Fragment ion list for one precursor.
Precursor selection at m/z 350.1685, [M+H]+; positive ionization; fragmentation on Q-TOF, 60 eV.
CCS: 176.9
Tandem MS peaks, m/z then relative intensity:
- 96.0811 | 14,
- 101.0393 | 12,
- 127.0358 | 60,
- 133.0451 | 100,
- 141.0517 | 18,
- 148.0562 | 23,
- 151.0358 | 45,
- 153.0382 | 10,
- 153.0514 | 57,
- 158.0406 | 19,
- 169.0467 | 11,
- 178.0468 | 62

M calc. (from [M+H]+): 350.1685 - 1.0073 = 349.1612 Da
52 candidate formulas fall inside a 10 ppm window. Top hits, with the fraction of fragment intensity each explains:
C13H27N5O2S2 +1.7 ppm, 97%
C18H21F2N3O2 +3.0 ppm, 100%
C15H28ClN3O2S +6.2 ppm, 97%
C14H28N3O3PS +6.7 ppm, 97%
Consensus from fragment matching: C18H21F2N3O2 (+3.0 ppm error, RDBE 9).
Main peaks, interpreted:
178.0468 C10H6F2N+, loss of C8H16N2O2
158.0406 C10H5FN+, loss of C8H17FN2O2
153.0514 C9H7F2+, loss of C9H15N3O2
151.0358 C9H5F2+, loss of C9H17N3O2
148.0562 C9H7FN+, loss of C9H15FN2O2
133.0451 C9H6F+, loss of C9H16FN3O2
127.0358 C7H5F2+, loss of C11H17N3O2
Give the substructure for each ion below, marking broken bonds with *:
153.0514 *CCc1c(F)ccc(F)c1C*
151.0358 *CCc1c(F)ccc(F)c1C*
What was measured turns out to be c1(F)ccc(F)c2c1CN(C(=O)NC(C)Cc1c(C)noc1C)CC2, i.e. C18H21F2N3O2.
